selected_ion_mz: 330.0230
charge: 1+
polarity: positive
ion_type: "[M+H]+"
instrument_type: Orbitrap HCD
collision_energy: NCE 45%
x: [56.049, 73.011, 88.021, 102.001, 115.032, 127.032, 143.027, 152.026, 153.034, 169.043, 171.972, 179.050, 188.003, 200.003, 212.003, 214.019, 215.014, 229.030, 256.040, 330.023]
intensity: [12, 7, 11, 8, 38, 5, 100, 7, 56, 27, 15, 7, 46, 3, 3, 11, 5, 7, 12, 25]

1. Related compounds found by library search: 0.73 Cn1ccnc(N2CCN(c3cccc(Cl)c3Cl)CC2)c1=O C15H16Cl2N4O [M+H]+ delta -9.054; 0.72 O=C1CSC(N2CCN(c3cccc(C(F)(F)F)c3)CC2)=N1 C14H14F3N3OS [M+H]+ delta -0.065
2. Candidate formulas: C7H12Cl2F3N3O4 (+0.1 ppm), C13H13Cl2N3OS (+0.3 ppm), C6H12ClF3N3O5P (+0.6 ppm), C8H12FN3O6S2 (+1.7 ppm), C11H11F4NO2S2 (-3.1 ppm); 45 CHNOPSFCl formulas within 5 ppm
3. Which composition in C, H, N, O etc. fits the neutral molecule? C13H13Cl2N3OS
4. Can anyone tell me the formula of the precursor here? C13H14Cl2N3OS+
5. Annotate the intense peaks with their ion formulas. 188.003 C8H8Cl2N+, 143.027 C5H7N2OS+, 115.032 C4H7N2S+
6. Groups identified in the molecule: aniline nitrogen; thioether; benzene ring; piperazine; aryl chloride
7. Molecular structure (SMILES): O=C1CSC(N2CCN(c3ccc(Cl)c(Cl)c3)CC2)=N1
